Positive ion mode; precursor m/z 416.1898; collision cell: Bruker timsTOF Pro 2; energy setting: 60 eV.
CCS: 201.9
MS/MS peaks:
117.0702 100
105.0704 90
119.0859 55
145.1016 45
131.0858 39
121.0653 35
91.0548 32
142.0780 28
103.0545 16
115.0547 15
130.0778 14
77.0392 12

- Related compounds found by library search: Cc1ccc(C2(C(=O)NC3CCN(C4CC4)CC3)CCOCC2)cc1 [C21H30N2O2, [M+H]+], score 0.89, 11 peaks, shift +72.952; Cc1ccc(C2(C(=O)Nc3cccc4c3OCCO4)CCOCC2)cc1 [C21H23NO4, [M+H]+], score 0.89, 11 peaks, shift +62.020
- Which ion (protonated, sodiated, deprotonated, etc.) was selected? [M+H]+
- Possible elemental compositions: C23H29NO4S (+1.9 ppm), C17H32Cl2FN3O3 (+4.9 ppm), C18H29F4NO3S (+5.0 ppm), C12H26F5N5O5 (-7.0 ppm), C19H22F5N5 (+7.2 ppm); 103 CHNOPSFCl formulas within 10 ppm
- Formula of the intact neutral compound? C23H29NO4S
- Product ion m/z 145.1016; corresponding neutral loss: C12H17NO4S
- Structure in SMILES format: S(=O)(=O)(CC)c1ccc(C(C)NC(=O)C2(c3ccc(C)cc3)CCOCC2)cc1
- Which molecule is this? N-{1-[4-(ethanesulfonyl)phenyl]ethyl}-4-(4-methylphenyl)oxane-4-carboxamide
